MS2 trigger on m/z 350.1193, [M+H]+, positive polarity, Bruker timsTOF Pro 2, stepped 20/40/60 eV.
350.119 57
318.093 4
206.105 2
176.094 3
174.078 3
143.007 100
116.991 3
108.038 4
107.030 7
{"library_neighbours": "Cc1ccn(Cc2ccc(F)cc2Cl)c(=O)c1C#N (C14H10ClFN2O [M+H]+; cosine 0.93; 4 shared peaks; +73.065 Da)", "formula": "C16H17ClFN5O", "smiles": "COCCN(Cc1ccc(F)c(Cl)c1)c1ncnc2c1cnn2C"}
